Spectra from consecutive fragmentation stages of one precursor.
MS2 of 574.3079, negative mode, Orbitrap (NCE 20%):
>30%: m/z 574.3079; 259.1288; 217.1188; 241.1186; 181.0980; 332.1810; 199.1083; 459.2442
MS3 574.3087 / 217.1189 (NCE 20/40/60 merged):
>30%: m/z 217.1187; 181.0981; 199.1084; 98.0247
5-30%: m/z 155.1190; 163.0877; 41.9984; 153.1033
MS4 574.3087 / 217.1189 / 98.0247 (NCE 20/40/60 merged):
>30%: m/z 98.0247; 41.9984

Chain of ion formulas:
C25H44N5O10-, minus C16H27N3O6 gives C9H17N2O4-, minus C5H13NO2 gives C4H4NO2-
How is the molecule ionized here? [M-H]-. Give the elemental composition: C25H45N5O10. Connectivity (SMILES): CC(=O)N(O)CCCCCNC(=O)CCC(=O)N(O)CCCCCNC(=O)CCC(=O)N(O)CCCCC(=O)O. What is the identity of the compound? MFO-1.
